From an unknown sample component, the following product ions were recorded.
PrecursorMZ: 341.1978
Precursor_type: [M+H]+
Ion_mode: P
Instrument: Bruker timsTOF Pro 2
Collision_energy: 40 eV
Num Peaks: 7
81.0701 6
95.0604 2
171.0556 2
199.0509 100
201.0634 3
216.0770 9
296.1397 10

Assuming [M+H]+, subtracting the adduct gives 341.1978 - 1.0073 = 340.1905 Da for the neutral.
37 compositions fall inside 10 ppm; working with C19H24N4O2 (+1.8 ppm; RDBE 10).
Fragment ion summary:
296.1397 C17H18N3O2+, loss of dimethylamine or ethylamine (C2H7N)
216.0770 C11H10N3O2+, loss of C8H15N
199.0509 C11H7N2O2+, loss of C8H18N2
81.0701 C6H9+, loss of C13H16N4O2
Fragment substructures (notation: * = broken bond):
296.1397 *C1(CNC(=O)c2cccnc2Oc2cccnc2)CCCC1
216.0770 *NC(=O)c1cccnc1Oc1cccnc1
199.0509 *C(=O)c1cccnc1Oc1cccnc1
81.0701 *CC1(*)CCCC1
The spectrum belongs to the C19H24N4O2 compound CN(C)C1(CNC(=O)c2cccnc2Oc2cccnc2)CCCC1.
